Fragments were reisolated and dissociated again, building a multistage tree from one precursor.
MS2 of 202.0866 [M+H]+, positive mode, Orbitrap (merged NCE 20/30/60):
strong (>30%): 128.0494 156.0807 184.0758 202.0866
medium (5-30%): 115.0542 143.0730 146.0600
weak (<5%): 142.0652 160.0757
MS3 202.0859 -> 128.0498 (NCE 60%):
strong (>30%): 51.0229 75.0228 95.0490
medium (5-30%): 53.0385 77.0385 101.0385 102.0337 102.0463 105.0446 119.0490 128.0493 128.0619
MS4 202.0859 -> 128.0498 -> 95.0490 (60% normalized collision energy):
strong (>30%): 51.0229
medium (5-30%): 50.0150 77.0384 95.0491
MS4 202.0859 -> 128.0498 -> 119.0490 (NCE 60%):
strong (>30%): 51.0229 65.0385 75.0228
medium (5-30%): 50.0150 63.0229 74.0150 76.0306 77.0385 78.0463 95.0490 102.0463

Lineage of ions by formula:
C12H12NO2+ -(C3H6O2)-> C9H6N+
FORMULA	C12H11NO2
SMILES	O=C(O)CCc1ccc2ccccc2n1
NAME	2-quinolinepropanoic acid
